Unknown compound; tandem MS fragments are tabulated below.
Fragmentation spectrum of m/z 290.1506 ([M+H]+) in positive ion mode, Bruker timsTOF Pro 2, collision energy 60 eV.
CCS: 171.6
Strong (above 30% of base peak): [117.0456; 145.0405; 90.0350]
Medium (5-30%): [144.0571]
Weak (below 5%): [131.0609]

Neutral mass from [M+H]+: 290.1506 - 1.0073 = 289.1433 Da.
Accurate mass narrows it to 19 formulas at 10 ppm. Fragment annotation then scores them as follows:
C12H20FN3O4 -1.6 ppm, 99%
C15H19N3O3 +2.4 ppm, 100%
C9H20N7O2P +5.9 ppm, 99%
Tied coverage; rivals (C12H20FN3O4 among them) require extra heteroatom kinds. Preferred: C15H19N3O3, +2.4 ppm, RDBE 8.
Fragment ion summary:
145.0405 C8H5N2O+, loss of C7H15NO2
144.0571 C8H6N3+, loss of C7H14O3
117.0456 C7H5N2+, loss of C8H15NO3
90.0350 C6H4N+, loss of C9H16N2O3
Fragment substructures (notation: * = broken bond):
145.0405 *C(=O)c1cc2cccnc2[nH]1
117.0456 *c1cc2cccnc2[nH]1
Result: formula C15H19N3O3, SMILES O=C(NC(CO)CC1CCCO1)c1cc2cccnc2[nH]1
